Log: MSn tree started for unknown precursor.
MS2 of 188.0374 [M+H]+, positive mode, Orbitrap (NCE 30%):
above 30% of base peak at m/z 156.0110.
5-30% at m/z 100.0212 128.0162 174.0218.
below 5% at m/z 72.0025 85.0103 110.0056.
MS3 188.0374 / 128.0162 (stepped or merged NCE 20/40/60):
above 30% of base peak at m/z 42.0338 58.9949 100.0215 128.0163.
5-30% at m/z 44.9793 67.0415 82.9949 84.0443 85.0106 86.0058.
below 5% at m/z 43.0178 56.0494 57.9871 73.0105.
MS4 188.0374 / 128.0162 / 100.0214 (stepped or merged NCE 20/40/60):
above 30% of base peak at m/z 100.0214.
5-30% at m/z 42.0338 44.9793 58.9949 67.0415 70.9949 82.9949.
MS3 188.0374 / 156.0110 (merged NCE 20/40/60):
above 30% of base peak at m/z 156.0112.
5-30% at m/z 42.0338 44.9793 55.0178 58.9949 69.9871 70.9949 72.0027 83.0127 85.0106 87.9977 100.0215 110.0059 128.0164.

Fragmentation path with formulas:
C7H10NO3S+, minus C2H4O2 gives C5H6NOS+, minus CO gives C4H6NS+
C7H10NO3S+, minus CH4O gives C6H6NO2S+
Formula	C7H9NO3S
Smiles	COCc1nc(C)c(C(=O)O)s1
